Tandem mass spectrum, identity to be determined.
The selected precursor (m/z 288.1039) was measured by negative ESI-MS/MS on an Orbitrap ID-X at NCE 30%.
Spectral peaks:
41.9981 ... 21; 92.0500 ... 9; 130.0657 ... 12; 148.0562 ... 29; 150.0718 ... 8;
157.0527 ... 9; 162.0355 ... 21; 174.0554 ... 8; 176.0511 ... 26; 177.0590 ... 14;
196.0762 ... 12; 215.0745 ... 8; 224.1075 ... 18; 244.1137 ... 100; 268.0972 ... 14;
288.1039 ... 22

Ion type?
[M-H]-
Uncharged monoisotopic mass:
289.1114
Can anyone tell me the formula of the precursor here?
C16H15FNO3-
Key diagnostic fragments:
41.9981 = cyanate
What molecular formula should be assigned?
C16H16FNO3
Which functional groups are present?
carboxylic acid; amide; benzene ring; aryl fluoride
Structural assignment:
O=C(O)c1ccc(F)c2c1CN(C(=O)C1CC=CC1)CC2
